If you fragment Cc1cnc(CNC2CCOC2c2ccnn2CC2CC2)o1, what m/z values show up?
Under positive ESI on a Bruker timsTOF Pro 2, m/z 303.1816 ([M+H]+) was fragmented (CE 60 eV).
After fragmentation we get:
mz;intensity;Annotation
80.0495;24;C5H6N+
81.0449;68;C4H5N2+
84.0443;27;C4H6NO+
92.0496;19;C6H6N+
94.0649;13;
95.0604;21;C5H7N2+
96.0448;100;C5H6NO+
107.0608;36;C6H7N2+
109.0758;16;C6H9N2+
119.0607;31;C7H7N2+
121.0763;11;C7H9N2+
131.0606;20;C8H7N2+
133.0637;12;
134.0722;42;C7H8N3+
136.0876;11;C7H10N3+
146.0715;12;C8H8N3+
CCS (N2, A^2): 169.9
